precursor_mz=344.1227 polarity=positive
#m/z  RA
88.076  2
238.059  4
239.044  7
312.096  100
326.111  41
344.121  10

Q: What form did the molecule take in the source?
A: [M+H]+
Q: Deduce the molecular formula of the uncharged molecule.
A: C15H16F3N3O3
Q: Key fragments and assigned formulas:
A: 326.111 C15H15F3N3O2+, 312.096 C14H13F3N3O2+, 239.044 C13H7N2O3+, 238.059 C11H7F3N3+
Q: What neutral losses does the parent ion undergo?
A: H2O (water) to 326.111; CH4O (methanol) to 312.096
Q: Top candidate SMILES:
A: COCC(CO)NC(=O)c1ccn(-c2cccc(C(F)(F)F)c2)n1
Q: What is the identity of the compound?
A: N-(1-hydroxy-3-methoxypropan-2-yl)-1-[3-(trifluoromethyl)phenyl]-1H-pyrazole-3-carboxamide
Q: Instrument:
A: Bruker timsTOF Pro 2
Q: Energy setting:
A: 20 eV
Q: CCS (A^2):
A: 177.8
